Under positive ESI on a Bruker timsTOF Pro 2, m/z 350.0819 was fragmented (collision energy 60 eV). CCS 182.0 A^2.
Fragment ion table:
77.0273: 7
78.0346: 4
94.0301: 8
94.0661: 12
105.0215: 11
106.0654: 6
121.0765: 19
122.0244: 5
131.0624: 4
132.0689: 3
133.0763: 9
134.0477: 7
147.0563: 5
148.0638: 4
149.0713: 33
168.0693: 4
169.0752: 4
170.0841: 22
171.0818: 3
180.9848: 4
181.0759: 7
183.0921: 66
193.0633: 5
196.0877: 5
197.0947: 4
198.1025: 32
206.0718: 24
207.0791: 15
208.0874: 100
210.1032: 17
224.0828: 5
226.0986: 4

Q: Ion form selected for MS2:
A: [M+H]+
Q: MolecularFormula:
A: C15H15N3O5S
Q: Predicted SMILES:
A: Cc1ccc(NS(C)(=O)=O)c(NC(=O)c2cccc(C(=O)O)n2)c1
